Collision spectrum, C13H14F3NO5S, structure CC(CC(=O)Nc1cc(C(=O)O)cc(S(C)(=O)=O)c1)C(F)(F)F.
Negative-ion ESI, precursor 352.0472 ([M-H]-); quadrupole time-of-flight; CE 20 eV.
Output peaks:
big peaks [> 30 %] at m/z 308.058 [C12H13F3NO3S-]	352.047 [C13H13F3NO5S-].
mid-size peaks [5–30 %] at m/z 228.063 [C11H9F3NO-]	332.041 [C13H12F2NO5S-].
small peaks [≤ 5 %] at m/z 228.072	245.066	248.036	268.043.
CCS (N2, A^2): 185.1
